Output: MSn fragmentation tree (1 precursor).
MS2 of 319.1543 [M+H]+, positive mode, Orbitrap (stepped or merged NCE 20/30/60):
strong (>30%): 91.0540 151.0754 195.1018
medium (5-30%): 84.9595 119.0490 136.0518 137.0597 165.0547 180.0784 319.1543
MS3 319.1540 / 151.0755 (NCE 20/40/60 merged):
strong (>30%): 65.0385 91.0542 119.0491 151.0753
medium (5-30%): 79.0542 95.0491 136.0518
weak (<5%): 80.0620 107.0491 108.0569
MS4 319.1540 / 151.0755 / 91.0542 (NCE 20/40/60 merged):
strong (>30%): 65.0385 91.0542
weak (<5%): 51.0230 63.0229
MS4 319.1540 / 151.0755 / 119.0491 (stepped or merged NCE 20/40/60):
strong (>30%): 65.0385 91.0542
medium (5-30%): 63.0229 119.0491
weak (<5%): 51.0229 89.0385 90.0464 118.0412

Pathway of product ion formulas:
C18H23O5+, minus C9H12O3 gives C9H11O2+, minus C2H4O2 gives C7H7+
C18H23O5+, minus C9H12O3 gives C9H11O2+, minus CH4O gives C8H7O+
{"formula": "C18H22O5", "class": "Phenylpropanoids and polyketides / Stilbenes", "smiles": "c1cc(OC)c(O)cc1CCc1cc(OC)c(OC)c(OC)c1", "name": "Erianin"}
